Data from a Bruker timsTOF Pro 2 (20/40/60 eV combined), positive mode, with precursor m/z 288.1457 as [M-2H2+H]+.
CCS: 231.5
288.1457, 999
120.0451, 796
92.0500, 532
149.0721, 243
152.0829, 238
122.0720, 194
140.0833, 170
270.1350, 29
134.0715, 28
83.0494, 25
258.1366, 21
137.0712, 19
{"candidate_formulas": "C14H21N5O2 (+0.7 ppm), C14H29NOS2 (+2.3 ppm), C11H22FN5O3 (-3.2 ppm), C12H26N3O3P (-5.0 ppm), C9H21F4N5O (+5.2 ppm); 10 CHNOPSFCl formulas within 10 ppm", "formula": "C14H21N5O2", "fragments": "149.0721 C8H9N2O+; 120.0451 C7H6NO+; 92.0500 C6H6N+", "smiles": "Cc1noc(C2CCC(CNCc3cnn(C)c3C)O2)n1"}
